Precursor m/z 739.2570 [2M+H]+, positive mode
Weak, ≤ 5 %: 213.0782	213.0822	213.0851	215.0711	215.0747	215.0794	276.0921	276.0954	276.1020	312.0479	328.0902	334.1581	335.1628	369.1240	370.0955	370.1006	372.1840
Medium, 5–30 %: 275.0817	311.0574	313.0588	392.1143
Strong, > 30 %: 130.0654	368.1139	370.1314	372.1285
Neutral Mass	369.1244
Formula	C20H20ClN3O2
Diagnostic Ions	130.0654 = indolylmethyl (quinolinium)
Smiles	CC(C)NC(=O)c1ccc(Cl)c(NC(=O)Cc2c[nH]c3ccccc23)c1
Instrument	Bruker timsTOF Pro 2
Collision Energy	20/40/60 eV combined
Ccs	263.1
